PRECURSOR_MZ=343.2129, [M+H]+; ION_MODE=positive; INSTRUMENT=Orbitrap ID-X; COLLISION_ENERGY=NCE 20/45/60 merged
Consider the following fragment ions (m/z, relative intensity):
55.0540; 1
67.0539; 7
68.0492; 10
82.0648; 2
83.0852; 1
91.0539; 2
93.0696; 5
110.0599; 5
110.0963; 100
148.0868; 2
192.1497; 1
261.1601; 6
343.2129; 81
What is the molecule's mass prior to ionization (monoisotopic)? 342.2056. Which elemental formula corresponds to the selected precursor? C19H27N4O2+. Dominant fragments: 261.1601 C15H21N2O2+; 110.0963 C7H12N+; 110.0599 C6H8NO+; 93.0696 C7H9+; 68.0492 C4H6N+; 67.0539 C5H7+. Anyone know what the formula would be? C19H26N4O2. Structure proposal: Cc1cnn(C2CC3CCC(C2)N3C(=O)CCc2c(C)noc2C)c1.
